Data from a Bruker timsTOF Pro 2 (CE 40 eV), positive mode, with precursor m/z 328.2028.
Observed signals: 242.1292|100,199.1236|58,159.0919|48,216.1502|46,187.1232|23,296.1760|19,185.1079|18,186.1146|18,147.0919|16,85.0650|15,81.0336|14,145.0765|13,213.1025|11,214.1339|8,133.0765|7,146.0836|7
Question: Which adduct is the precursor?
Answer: [M+H]+
Question: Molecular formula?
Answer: C19H25N3O2
Question: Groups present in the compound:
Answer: amide; methoxy; benzene ring; piperidine; imidazole
Question: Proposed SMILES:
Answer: COC(C(=O)N1CCCC(c2nc3cc(C)ccc3[nH]2)C1)C1CC1
